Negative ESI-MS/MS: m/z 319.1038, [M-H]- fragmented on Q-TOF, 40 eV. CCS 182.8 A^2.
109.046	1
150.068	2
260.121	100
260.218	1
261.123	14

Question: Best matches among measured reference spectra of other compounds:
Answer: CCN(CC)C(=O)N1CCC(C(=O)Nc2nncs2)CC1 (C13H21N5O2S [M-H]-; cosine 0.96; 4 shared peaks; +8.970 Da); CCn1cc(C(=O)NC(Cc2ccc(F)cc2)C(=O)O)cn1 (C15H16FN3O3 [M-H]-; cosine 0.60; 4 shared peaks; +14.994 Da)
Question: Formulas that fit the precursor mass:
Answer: C9H16F4N4O4 (+1.0 ppm), C13H20O9 (+1.1 ppm), C15H17FN4OS (+1.1 ppm), C20H17ClN2 (+9.5 ppm); 58 CHNOPSFCl formulas within 10 ppm
Question: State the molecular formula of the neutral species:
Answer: C15H17FN4OS
Question: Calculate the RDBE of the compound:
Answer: 9
Question: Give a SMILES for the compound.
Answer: O=C(Nc1nncs1)N1CCC(Cc2cccc(F)c2)CC1
